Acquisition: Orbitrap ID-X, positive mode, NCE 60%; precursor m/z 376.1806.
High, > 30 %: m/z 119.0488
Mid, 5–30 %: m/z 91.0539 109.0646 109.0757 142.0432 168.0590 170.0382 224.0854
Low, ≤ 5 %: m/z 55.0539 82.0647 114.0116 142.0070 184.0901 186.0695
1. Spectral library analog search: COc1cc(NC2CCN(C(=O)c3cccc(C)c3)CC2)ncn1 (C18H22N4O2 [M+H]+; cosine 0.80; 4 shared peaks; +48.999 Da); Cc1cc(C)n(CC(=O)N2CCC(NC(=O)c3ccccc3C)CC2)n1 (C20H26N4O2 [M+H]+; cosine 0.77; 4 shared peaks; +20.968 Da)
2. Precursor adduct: [M+H]+
3. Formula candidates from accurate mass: C18H25N5O2S (+1.1 ppm), C12H31Cl2N7S (-1.5 ppm), C13H29NO11 (-2.0 ppm); 34 CHNOPSFCl formulas within 5 ppm
4. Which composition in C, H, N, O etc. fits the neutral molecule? C18H25N5O2S
5. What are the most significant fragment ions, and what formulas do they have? 224.0854 C10H14N3OS+; 170.0382 C6H8N3OS+; 142.0432 C5H8N3S+; 119.0488 C8H7O+; 91.0539 C7H7+
6. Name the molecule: N-(1-{5-[(2-amino-2-oxoethyl)sulfanyl]-4-ethyl-4H-1,2,4-triazol-3-yl}-2-methylpropyl)-3-methylbenzamide
7. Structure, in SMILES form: CCn1c(SCC(N)=O)nnc1C(NC(=O)c1cccc(C)c1)C(C)C
